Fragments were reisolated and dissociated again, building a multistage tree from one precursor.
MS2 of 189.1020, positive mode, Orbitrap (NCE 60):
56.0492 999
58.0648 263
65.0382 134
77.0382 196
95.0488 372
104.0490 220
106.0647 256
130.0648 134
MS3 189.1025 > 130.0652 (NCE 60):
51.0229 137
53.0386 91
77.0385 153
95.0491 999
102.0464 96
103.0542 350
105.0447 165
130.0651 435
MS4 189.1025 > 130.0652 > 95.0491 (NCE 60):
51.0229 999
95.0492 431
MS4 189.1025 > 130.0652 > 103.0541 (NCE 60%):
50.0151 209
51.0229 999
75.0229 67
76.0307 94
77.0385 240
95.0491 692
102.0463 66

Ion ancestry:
C11H13N2O+ -(C2H5NO)-> C9H8N+ -(CHN)-> C8H7+
Adduct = [M+H]+
Formula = C11H12N2O
Class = Organoheterocyclic compounds > Azoles > Pyrazoles
Smiles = Cc1cc(=O)n(-c2ccccc2)n1C
Name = antipyrine
